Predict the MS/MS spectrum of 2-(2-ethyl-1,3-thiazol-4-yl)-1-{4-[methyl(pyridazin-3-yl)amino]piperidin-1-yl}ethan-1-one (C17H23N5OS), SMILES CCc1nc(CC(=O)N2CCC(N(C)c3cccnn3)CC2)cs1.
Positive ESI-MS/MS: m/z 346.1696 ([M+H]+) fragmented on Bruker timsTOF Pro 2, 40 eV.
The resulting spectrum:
strong (>30%): 154.0326 [C7H8NOS+] 126.0377 [C6H8NS+] 110.0716 [C5H8N3+] 84.0811 [C5H10N+]
medium (5-30%): 193.1452 [C10H17N4+] 237.1063 [C12H17N2OS+] 156.0289
weak (<5%): 70.9955
